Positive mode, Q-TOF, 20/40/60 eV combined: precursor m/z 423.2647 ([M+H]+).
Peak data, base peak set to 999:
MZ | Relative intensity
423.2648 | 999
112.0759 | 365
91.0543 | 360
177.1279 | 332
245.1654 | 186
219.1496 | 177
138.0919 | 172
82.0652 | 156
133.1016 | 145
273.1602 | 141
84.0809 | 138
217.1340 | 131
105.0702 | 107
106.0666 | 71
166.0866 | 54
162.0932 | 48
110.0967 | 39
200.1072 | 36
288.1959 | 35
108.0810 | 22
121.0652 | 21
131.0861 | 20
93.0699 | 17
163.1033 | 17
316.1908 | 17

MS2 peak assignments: 245.1654 C15H21N2O+; 219.1496 C13H19N2O+; 177.1279 C12H17O+; 138.0919 C8H12NO+; 133.1016 C10H13+; 112.0759 C6H10NO+; 91.0543 C7H7+; 82.0652 C5H8N+. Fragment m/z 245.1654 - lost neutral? C11H14O2. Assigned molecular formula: C26H34N2O3. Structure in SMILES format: O(c1cccc(C(C)(C)C)c1)C(C)C(=O)N1CCC(C(=O)NCc2ccccc2)CC1. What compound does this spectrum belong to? N-benzyl-1-[2-(3-tert-butylphenoxy)propanoyl]piperidine-4-carboxamide.
